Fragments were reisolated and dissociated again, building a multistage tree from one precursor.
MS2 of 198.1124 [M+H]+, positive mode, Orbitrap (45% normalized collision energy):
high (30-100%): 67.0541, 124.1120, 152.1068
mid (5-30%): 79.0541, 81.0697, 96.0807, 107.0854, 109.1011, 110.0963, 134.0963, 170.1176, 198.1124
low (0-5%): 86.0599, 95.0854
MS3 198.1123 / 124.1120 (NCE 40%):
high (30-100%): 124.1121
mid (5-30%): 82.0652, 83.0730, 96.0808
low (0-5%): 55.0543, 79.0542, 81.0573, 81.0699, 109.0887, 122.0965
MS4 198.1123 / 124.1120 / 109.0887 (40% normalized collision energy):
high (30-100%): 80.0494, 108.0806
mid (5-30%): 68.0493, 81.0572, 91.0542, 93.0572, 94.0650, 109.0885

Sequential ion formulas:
C10H16NO3+, minus C2H2O3 gives C8H14N+, minus CH3 gives C7H11N+
1. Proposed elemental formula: C10H15NO3
2. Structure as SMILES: O=C1CCCCC2(C(=O)O)CCCN12
